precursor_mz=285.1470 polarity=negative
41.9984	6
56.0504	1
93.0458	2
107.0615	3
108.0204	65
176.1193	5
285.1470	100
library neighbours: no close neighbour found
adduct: [M-H]-
formula: C14H18N6O
fragments: 176.1193 C10H14N3-, 108.0204 C4H2N3O-, 107.0615 C6H7N2-, 41.9984 CNO-
smiles: C1CN(C)CCN1c1cc(C(=O)Nc2cn[nH]c2)ccn1
instrument: Orbitrap ID-X, MSn scans merged into one pseudo-MS2
collision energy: stepped or merged NCE 20/40/45/60
